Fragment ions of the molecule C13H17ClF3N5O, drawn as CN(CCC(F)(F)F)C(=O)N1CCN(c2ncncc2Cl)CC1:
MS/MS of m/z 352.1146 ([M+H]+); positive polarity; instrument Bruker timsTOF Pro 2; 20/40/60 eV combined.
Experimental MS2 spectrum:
# mz	norm. int.	annotation
352.116	1000	C13H18ClF3N5O+
90.036	392
225.054	386	C9H10ClN4O+
223.106	199
154.048	158	C5H7F3NO+
129.022	83
183.044	79
156.033	71	C6H7ClN3+
